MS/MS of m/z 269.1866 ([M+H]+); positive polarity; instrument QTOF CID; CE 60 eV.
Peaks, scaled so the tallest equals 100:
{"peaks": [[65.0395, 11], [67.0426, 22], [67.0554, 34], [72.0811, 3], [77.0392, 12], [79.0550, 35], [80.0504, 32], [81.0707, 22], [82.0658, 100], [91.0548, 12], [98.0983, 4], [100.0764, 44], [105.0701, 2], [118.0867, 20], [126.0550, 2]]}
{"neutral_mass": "268.1787", "precursor_ion": "C14H25N2O3+", "formula": "C14H24N2O3", "groups": "alcohol; urea; pyrrolidine", "smiles": "O=C(NC(C1CCC1)C1CC1)N1CC(O)CC1CO"}
